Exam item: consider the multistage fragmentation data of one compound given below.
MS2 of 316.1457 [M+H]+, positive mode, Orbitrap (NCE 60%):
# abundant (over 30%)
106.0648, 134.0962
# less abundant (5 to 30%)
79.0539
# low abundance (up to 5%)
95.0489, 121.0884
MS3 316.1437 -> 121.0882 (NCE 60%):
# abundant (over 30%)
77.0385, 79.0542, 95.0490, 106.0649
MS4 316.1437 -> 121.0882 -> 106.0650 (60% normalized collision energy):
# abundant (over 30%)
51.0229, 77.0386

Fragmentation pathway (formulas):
C17H19FN3O2+ -(C9H8FN2O2)-> C8H11N+ -(CH3)-> C7H8N+
Q: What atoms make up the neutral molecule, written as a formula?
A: C17H18FN3O2
Q: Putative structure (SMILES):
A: CCN(CC(=O)Nc1ccc(F)c(C(N)=O)c1)c1ccccc1
